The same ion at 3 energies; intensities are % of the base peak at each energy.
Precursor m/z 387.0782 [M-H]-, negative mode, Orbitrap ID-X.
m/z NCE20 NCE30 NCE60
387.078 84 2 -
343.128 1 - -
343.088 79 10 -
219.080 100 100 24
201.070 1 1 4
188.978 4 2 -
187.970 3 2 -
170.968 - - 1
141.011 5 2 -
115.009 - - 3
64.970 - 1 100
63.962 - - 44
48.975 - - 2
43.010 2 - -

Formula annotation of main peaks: 343.088 C15H20ClN2O3S-; 64.970 HO2S-; 63.962 O2S-. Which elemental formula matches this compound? C16H21ClN2O5S. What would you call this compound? 3-chloro-4-methyl-5-({[1-(morpholin-4-yl)cyclopropyl]methyl}sulfamoyl)benzoic acid. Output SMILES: Cc1c(Cl)cc(C(=O)O)cc1S(=O)(=O)NCC1(N2CCOCC2)CC1.
